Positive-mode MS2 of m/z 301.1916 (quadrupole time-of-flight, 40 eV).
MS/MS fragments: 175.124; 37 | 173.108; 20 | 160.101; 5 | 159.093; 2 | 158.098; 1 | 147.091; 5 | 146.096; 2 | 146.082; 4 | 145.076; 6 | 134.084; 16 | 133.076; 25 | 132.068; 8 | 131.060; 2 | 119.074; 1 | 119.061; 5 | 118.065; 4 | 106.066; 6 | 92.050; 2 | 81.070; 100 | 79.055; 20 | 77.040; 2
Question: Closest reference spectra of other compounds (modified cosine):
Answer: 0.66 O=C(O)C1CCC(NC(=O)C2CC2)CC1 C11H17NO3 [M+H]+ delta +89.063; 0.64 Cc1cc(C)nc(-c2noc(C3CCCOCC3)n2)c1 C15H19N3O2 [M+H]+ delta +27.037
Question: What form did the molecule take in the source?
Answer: [M+H]+
Question: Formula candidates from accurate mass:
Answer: C18H24N2O2 (+1.8 ppm), C8H22F2N8O2 (+3.1 ppm), C17H29ClO2 (-4.3 ppm); 17 CHNOPSFCl formulas within 10 ppm
Question: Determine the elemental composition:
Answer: C18H24N2O2
Question: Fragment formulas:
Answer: 175.124 C11H15N2+; 173.108 C11H13N2+; 134.084 C8H10N2+; 133.076 C8H9N2+; 132.068 C8H8N2+; 106.066 C7H8N+; 81.070 C6H9+; 79.055 C6H7+
Question: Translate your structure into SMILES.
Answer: O=C(C1CCC(O)CC1)N1CCN(C2CC2)c2ccccc21
